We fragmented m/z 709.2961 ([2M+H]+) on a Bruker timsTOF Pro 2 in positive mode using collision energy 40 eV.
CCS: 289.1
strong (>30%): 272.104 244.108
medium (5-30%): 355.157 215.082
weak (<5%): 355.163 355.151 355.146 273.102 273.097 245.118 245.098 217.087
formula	C17H18N6O3
fragments	355.151 C17H19N6O3+; 272.104 C14H14N3O3+; 244.108 C13H14N3O2+; 215.082 C12H11N2O2+
smiles	COc1ccc(C)cc1-n1ccc(C(=O)NCC(=O)Nc2cn[nH]c2)n1
